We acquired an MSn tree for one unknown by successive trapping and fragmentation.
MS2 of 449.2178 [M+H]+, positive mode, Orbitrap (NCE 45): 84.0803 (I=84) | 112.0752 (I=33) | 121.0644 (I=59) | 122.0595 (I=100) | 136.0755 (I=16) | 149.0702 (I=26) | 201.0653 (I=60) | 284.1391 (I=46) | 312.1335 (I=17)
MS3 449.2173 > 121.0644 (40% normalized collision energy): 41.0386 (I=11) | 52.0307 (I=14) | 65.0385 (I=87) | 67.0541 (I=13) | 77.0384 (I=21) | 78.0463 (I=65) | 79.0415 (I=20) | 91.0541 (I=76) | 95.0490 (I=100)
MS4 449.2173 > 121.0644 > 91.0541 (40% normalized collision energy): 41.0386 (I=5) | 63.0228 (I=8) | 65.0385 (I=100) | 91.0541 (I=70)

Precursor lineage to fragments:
C25H29N4O4+ -(C17H20N4O3)-> C8H9O+ -(CH2O)-> C7H7+
{"formula": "C25H28N4O4", "name": "1-[1-(4-METHOXYPHENYL)-6-OXO-1,6-DIHYDROPYRIDAZIN-3-YL]-N-[(3-METHOXYPHENYL)METHYL]PIPERIDINE-3-CARBOXAMIDE", "smiles": "c1ccc(OC)cc1CNC(=O)C1CCCN(c2ccc(=O)n(-c3ccc(OC)cc3)n2)C1"}
